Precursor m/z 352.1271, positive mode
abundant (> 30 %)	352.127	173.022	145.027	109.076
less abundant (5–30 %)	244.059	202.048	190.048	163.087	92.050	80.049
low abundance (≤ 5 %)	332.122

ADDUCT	[M+H]+
NEUTRAL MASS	351.1195
CANDIDATE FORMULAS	C17H16F3N3O2 (+1.0 ppm), C9H24Cl2FN7S (+6.6 ppm), C13H12F3N9 (+8.7 ppm); 77 CHNOPSFCl formulas within 10 ppm
FORMULA	C17H16F3N3O2
PRECURSOR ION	C17H17F3N3O2+
SMILES	O=C(CCNC(=O)c1ccc(C(F)(F)F)cc1)NCc1cccnc1
INSTRUMENT	Bruker timsTOF Pro 2
COLLISION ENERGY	20/40/60 eV combined
CCS	174.9
